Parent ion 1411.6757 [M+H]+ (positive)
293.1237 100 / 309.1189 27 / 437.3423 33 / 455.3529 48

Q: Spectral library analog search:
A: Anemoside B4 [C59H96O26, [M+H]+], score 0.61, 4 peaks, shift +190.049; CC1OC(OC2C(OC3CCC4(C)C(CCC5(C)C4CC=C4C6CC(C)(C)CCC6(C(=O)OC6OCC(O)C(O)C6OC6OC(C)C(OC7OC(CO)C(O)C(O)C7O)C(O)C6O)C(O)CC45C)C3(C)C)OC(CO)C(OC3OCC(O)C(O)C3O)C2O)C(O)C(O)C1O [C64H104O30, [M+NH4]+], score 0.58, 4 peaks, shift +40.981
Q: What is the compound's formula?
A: C66H106O32
Q: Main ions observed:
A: 309.1189 C12H21O9+; 293.1237 C12H21O8+
Q: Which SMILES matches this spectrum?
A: CC1OC(OC2C(C)OC(OC3C(OC(=O)C45CCC(C)(C)CC4C4=CCC6C7(C)CCC(OC8OC(C(=O)O)C(O)C(O)C8OC8OC(CO)C(O)C(OC9OC(C)C(O)C(O)C9O)C8O)C(C)(CO)C7CCC6(C)C4(C)CC5)OC(CO)C(O)C3O)C(O)C2O)C(O)C(O)C1O
Q: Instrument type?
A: Orbitrap ID-X
Q: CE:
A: NCE 15
